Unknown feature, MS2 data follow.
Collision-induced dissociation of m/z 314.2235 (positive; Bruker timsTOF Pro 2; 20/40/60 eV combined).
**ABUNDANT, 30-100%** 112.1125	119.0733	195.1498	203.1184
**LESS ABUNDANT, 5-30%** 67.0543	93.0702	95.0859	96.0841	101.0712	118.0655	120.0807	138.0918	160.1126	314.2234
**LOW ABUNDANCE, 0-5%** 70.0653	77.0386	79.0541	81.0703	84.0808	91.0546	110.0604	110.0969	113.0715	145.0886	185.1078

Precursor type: [M+H]+. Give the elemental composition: C19H27N3O. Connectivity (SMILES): CC(CNC(=O)N1CCCC2(CC2)C1)N1CCc2ccccc21.
